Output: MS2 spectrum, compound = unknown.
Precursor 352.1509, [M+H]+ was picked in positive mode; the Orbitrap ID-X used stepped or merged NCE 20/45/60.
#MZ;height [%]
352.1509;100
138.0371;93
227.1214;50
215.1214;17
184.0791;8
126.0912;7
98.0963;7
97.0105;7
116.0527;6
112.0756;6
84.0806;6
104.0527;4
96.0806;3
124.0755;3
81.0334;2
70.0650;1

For [M+H]+ the neutral molecule weighs 352.1509 - 1.0073 = 351.1436.
The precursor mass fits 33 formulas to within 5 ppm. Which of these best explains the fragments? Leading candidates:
C17H25N3OS2 -0.8 ppm, 100%
C14H23F2N3O3S +2.3 ppm, 100%
C19H26ClNOS +3.6 ppm, 70%
C14H26FN3O2S2 -4.1 ppm, 100%
Tied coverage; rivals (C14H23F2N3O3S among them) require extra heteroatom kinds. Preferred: C17H25N3OS2, -0.8 ppm, RDBE 7.
Breaking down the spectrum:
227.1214 C11H19N2OS+, loss of C6H7NS
215.1214 C10H19N2OS+, loss of C7H7NS
184.0791 C9H14NOS+, loss of C8H12N2S
138.0371 C7H8NS+, loss of C10H18N2OS
126.0912 C7H12NO+, loss of C10H14N2S2
Candidate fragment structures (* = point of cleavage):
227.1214 *CN1CCCC(C(=O)N2CCSCC2)C1
215.1214 *N1CCCC(C(=O)N2CCSCC2)C1
138.0371 *Cc1nc2c(s1)CCC2
126.0912 *CN1CCCC(C(*)=O)C1
Confirmed: C1CSCCN1C(=O)C1CCCN(Cc2nc3c(s2)CCC3)C1 (C17H25N3OS2).
